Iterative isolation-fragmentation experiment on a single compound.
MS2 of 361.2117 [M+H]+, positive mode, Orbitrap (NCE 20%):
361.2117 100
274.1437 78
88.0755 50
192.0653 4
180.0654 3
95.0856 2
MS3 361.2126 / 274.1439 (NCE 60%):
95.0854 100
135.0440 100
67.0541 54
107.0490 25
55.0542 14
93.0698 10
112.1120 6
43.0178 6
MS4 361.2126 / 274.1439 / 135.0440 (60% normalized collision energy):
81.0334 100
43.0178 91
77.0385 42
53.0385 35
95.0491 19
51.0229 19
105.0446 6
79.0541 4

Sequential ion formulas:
C20H29N2O4+, minus C4H9NO gives C16H20NO3+, minus C8H13NO gives C8H7O2+
Question: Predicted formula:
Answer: C20H28N2O4
Question: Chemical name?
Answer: N-{[1-(morpholin-4-yl)cyclohexyl]methyl}-2,3-dihydro-1,4-benzodioxine-2-carboxamide
Question: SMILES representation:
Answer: O=C(NCC1(N2CCOCC2)CCCCC1)C1COc2ccccc2O1
